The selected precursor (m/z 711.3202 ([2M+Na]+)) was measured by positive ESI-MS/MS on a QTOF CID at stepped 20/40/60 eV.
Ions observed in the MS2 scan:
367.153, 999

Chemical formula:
C18H21FN4O2
Which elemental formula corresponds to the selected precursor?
C36H42F2N8NaO4+
